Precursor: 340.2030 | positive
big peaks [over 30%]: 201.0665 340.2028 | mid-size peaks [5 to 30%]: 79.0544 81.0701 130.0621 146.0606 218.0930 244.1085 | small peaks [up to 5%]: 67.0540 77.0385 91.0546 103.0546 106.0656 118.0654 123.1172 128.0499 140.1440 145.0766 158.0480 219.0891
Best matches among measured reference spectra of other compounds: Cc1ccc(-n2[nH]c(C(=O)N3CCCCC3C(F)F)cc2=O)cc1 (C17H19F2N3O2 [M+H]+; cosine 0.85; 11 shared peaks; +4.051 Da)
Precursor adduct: [M+H]+
Formula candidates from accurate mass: C17H26FN3O3 (-0.3 ppm), C19H30ClNO2 (-2.3 ppm), C20H25N3O2 (+3.1 ppm), C10H29N9S2 (-8.9 ppm); 27 CHNOPSFCl formulas within 10 ppm
Formula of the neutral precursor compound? C20H25N3O2
Major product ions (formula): 244.1085 C13H14N3O2+; 218.0930 C11H12N3O2+; 201.0665 C11H9N2O2+
Indicative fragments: 77.0385 = phenyl
SMILES: Cc1ccc(-n2[nH]c(C(=O)N3C(C)CC4CCCCC43)cc2=O)cc1
Which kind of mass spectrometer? Bruker timsTOF Pro 2
CE: 20/40/60 eV combined
CCS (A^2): 186.8
